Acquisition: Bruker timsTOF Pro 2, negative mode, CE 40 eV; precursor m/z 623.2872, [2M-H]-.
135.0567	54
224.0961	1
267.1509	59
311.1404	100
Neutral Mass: 312.1474
Formula: C18H20N2O3
Fragments: 311.1404 C18H19N2O3-, 267.1509 C17H19N2O-, 135.0567 C7H7N2O-
Smiles: O=C(O)c1cnc(C)c(C(=O)NCc2ccc(C(C)C)cc2)c1
Name: 6-methyl-5-({[4-(propan-2-yl)phenyl]methyl}carbamoyl)pyridine-3-carboxylic acid
